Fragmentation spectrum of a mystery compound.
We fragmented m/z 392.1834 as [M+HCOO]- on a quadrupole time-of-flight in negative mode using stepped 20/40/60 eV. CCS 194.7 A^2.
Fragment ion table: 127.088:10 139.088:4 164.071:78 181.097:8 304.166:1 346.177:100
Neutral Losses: CH2O2 (formic acid from the adduct) to 346.177
Formula: C18H25N3O4
Smiles: COc1cc(C(=O)NCCC(=O)N2CCN(C(C)=O)CC2)ccc1C
